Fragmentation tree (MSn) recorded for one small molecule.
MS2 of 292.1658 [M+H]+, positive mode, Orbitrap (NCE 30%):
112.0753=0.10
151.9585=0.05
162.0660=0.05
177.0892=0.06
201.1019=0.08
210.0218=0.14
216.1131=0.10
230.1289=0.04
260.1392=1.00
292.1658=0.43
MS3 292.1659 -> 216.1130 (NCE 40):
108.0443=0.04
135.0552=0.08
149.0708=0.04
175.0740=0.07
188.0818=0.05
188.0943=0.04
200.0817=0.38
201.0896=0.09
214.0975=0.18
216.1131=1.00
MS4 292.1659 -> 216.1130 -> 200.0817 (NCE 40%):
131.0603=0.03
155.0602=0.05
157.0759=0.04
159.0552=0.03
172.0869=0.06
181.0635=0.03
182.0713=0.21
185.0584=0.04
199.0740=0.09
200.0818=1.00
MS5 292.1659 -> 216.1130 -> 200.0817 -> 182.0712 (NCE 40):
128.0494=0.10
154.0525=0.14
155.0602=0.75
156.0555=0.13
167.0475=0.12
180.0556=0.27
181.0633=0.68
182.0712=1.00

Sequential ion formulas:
C15H22N3O3+ -(C3H8O2)-> C12H14N3O+ -(CH4)-> C11H10N3O+ -(H2O)-> C11H8N3+
Which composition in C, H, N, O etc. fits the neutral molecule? C15H21N3O3. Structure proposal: COC1(CNc2cc(C)nc3onc(C)c23)CCOCC1.
